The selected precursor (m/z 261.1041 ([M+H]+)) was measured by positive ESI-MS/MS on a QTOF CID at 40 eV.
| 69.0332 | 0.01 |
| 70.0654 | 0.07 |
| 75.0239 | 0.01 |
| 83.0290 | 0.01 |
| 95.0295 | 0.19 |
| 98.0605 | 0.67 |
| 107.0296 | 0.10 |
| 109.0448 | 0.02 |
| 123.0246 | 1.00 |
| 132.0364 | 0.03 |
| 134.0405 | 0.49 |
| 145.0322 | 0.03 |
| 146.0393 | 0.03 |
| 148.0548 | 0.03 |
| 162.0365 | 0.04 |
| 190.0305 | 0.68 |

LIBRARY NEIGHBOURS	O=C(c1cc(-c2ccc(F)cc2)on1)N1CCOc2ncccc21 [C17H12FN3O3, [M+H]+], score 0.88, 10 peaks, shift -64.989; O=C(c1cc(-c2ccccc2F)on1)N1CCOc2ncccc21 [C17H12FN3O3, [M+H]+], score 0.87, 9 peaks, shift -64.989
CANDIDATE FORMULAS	C11H14F2N2O3 (-1.6 ppm), C6H15ClF2N6O (+1.7 ppm), C14H13FN2O2 (+2.8 ppm), C9H14ClFN6 (+6.0 ppm), C7H10F2N8O (+8.7 ppm); 22 CHNOPSFCl formulas within 10 ppm
FORMULA	C14H13FN2O2
NEUTRAL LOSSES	C4H9N (pyrrolidine) to 190.0305
DIAGNOSTIC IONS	70.0654 = pyrrolinium (proline/pyrrolidine immonium)
SMILES	O=C(c1cc(-c2ccc(F)cc2)on1)N1CCCC1
